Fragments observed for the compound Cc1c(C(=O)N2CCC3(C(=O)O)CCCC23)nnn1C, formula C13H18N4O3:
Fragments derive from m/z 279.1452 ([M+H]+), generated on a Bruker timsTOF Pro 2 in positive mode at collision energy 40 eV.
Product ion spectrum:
(82.066 12) = C5H8N+, (93.071 14) = C7H9+, (98.061 100) = C5H8NO+, (108.081 31) = C7H10N+, (110.097 22) = C7H12N+,
(120.081 31) = C8H10N+, (124.051 52) = C5H6N3O+, (146.097 13)
CCS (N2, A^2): 161.2
